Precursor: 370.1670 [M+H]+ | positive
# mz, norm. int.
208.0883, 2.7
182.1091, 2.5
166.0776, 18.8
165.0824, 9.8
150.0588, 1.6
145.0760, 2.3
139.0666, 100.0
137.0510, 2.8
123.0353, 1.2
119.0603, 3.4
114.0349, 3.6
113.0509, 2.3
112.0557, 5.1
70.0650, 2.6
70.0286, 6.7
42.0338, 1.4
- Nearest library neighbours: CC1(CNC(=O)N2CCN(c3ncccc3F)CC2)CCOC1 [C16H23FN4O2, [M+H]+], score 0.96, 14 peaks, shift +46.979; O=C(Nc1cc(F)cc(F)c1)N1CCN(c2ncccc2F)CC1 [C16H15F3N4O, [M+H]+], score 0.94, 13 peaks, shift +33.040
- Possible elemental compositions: C11H24FN7O4S (+0.7 ppm), C19H20FN5O2 (-1.0 ppm), C20H24N3O2P (-2.4 ppm), C16H26F3NO3S (+3.2 ppm), C13H26Cl2FN7 (-3.7 ppm); 31 CHNOPSFCl formulas within 5 ppm
- What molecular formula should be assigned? C19H20FN5O2
- Annotate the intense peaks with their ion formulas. 166.0776 C8H9FN3+; 165.0824 C9H10FN2+; 139.0666 C7H8FN2+
- Propose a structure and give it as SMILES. O=C1NCCc2ccc(NC(=O)N3CCN(c4ncccc4F)CC3)cc21
- Instrument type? Orbitrap ID-X
- Energy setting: 60% (normalized)
